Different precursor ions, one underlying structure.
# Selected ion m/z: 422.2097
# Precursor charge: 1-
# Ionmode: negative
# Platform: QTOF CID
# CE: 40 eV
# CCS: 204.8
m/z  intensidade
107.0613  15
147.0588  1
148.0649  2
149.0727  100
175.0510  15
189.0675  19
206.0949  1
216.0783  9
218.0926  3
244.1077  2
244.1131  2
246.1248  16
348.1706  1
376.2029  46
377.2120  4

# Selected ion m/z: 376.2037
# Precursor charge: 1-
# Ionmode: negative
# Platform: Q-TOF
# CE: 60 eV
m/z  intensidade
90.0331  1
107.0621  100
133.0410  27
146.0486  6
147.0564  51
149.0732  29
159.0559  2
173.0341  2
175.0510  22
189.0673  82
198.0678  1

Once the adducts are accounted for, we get 377.2115 from 422.2097 as [M+HCOO]-; 377.2110 from 376.2037 as [M-H]-.
- Give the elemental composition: C23H27N3O2
- Which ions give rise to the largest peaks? from the [M+HCOO]- precursor, 376.2029 C23H26N3O2-, 246.1248 C13H16N3O2-, 189.0675 C10H9N2O2-, 175.0510 C9H7N2O2-, 149.0727 C8H9N2O-
- Identify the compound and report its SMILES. CC(=O)Nc1cccc(NC(=O)CN(C2CC2)C2CCCc3ccccc32)c1
